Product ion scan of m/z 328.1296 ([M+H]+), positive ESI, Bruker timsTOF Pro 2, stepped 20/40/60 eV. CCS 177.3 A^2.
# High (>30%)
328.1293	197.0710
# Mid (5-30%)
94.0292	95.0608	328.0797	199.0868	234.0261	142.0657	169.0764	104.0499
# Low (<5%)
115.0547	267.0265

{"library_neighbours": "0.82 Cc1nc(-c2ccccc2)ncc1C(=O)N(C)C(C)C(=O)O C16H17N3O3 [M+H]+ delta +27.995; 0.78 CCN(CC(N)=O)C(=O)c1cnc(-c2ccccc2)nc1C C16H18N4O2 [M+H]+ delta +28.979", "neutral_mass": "327.1219", "formula": "C17H17N3O4", "smiles": "c1cccc(-c2ncc(C(=O)N3CCOC(C(=O)O)C3)c(C)n2)c1", "name": "4-(4-methyl-2-phenylpyrimidine-5-carbonyl)morpholine-2-carboxylic acid"}
